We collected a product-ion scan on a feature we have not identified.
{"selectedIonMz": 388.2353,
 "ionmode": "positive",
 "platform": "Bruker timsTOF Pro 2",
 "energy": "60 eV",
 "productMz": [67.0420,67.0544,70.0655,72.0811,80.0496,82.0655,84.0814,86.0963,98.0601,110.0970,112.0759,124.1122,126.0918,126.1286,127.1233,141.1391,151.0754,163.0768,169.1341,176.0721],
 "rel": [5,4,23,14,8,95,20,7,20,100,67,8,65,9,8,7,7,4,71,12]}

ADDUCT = [M+H]+
NEUTRAL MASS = 387.2270
DIAGNOSTIC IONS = 84.0814 = tetrahydropyridinium (piperidine type)
FORMULA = C20H29N5O3
RDBE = 9
GROUPS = amide; methoxy; tertiary amine; benzene ring; piperidine
SMILES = COc1ccc(-c2cn(CC(=O)NC3CCN(C(C)C)CC3)nn2)cc1OC
